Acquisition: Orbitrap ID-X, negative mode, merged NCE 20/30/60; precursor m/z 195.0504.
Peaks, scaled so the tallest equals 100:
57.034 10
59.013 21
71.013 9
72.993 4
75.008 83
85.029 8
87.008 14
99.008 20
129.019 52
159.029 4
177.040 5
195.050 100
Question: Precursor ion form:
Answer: [M-H]-
Question: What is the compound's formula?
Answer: C6H12O7
Question: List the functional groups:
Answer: carboxylic acid, alcohol
Question: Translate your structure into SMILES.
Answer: OC(CO)C(O)C(O)C(O)C(=O)O
Question: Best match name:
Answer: gluconic acid
Question: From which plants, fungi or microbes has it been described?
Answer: Escherichia coli, Arabidopsis thaliana and others
